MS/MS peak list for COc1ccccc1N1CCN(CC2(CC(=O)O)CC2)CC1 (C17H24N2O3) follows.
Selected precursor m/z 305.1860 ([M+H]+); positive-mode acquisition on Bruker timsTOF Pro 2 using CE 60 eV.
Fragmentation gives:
**+++ [> 30 %]** 120.0448 134.0605 135.0679 150.0917
**++ [5–30 %]** 71.0497 77.0393 91.0547 94.0655 118.0652 119.0725 133.0520 148.0730
**+ [≤ 5 %]** 93.0339 117.0580 122.0598 131.0606
CCS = 174.3
